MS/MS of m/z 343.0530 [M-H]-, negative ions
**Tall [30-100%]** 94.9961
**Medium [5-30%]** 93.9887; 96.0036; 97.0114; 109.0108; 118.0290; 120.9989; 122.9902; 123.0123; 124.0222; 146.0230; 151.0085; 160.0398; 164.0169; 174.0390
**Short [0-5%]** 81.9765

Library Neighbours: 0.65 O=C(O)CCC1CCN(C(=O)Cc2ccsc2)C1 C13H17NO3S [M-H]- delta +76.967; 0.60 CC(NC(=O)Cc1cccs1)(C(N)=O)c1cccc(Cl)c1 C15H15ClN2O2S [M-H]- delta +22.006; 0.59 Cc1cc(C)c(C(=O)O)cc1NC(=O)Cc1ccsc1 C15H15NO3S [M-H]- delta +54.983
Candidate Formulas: C11H11F2N6O3P (+1.3 ppm), C14H17ClN2O4S (+1.5 ppm), C20H9FN2O3 (+1.6 ppm), C13H17N2O5PS (+2.0 ppm), C11H16Cl2F2N4O2 (-4.5 ppm); 123 CHNOPSFCl formulas within 10 ppm
Formula: C14H17ClN2O4S
Fragments: 174.0390 C10H8NS-, 124.0222 C6H6NS-, 120.9989 C6H3NS-, 109.0108 C6H5S-, 97.0114 C5H5S-, 96.0036 C5H4S-, 94.9961 C5H3S-, 93.9887 C5H2S-
Smiles: O=C(O)CN1CCCCC(NC(=O)Cc2ccc(Cl)s2)C1=O
Instrument: Bruker timsTOF Pro 2
Collision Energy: 60 eV
Ccs: 176.5
